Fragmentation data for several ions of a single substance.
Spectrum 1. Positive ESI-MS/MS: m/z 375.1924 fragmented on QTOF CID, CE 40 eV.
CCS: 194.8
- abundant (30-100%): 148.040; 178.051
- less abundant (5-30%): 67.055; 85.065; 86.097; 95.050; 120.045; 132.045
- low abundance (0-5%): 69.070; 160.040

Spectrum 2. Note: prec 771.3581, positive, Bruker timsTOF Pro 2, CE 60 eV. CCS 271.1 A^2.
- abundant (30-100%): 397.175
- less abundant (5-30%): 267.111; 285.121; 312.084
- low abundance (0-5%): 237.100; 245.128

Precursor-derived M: 374.1851 from 375.1924 as [M+H]+; 374.1844 from 771.3581 as [2M+Na]+.
Which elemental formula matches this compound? C20H26N2O5. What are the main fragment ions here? from the [M+H]+ precursor, 178.051 C9H8NO3+, 148.040 C8H6NO2+, 132.045 C8H6NO+, 95.050 C6H7O+, 85.065 C5H9O+. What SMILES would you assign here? O=C(COC(=O)C1(O)CCCC1)Nc1ccccc1C(=O)NC1CCCC1.
